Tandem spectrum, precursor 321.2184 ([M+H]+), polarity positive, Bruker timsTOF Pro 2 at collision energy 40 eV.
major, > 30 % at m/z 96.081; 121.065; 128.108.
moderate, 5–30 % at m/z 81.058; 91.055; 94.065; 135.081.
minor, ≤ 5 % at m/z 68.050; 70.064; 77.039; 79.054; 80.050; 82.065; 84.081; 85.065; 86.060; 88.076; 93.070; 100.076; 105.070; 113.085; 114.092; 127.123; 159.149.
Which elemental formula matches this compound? C18H28N2O3. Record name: N-{[(2S,4S)-4-methoxy-1-methylpyrrolidin-2-yl]methyl}-3-(2-methoxyphenyl)-N-methylpropanamide. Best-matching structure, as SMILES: COc1ccccc1CCC(=O)N(C)CC1CC(OC)CN1C.
